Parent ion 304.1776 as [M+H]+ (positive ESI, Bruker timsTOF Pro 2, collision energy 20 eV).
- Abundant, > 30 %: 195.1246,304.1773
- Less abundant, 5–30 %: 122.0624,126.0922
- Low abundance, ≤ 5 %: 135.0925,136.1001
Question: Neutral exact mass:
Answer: 303.1695
Question: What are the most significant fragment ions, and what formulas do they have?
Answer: 195.1246 C9H15N4O+; 136.1001 C8H12N2+; 122.0624 C7H8NO+
Question: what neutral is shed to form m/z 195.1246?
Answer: C6H7NO
Question: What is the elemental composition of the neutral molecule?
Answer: C15H21N5O2
Question: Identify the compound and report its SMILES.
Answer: COC1CN(Cc2ncc(C3CC3)o2)CC1c1cn(C)nn1
Question: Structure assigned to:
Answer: 4-[(3S,4S)-1-[(5-cyclopropyl-1,3-oxazol-2-yl)methyl]-4-methoxypyrrolidin-3-yl]-1-methyl-1H-1,2,3-triazole
